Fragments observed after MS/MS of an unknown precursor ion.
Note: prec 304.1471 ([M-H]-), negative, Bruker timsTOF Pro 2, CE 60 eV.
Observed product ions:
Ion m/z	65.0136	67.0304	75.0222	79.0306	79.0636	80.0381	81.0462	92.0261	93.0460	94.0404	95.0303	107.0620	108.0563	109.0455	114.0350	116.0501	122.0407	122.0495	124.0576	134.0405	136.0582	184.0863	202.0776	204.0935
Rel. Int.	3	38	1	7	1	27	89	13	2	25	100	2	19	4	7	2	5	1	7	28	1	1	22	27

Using [M-H]-, the arithmetic 304.1471 + 1.0073 gives 305.1544 Da for M.
For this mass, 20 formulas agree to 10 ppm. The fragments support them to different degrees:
C16H20FN3O2 +1.4 ppm, 98%
C9H17F2N9O +6.4 ppm, 98%
C14H19F4N3 +9.4 ppm, 81%
Tied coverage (C16H20FN3O2 / C9H17F2N9O). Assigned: C16H20FN3O2 | +1.4 ppm | RDBE 8
Consistent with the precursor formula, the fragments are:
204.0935 C11H11FN3-, loss of C5H8O2
202.0776 C11H9FN3-, loss of C5H10O2
134.0405 C8H5FN-, loss of C8H14N2O2
124.0576 C7H7FN-, loss of C9H12N2O2
95.0303 C6H4F-, loss of C10H15N3O2
81.0462 C4H5N2-, loss of C12H14FNO2
80.0381 C4H4N2-, loss of C12H15FNO2
79.0306 C4H3N2-, loss of C12H16FNO2
67.0304 C3H3N2-, loss of C13H16FNO2
Structural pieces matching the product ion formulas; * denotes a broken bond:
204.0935 *N(Cc1ccc(F)cc1)Cc1nccn1*
202.0776 *N(Cc1ccc(F)cc1)Cc1nccn1*
124.0576 *N(*)Cc1ccc(F)cc1
95.0303 *c1ccc(F)cc1
This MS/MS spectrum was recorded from CCn1ccnc1CN(CCC(=O)O)Cc1ccc(F)cc1, which has the formula C16H20FN3O2.
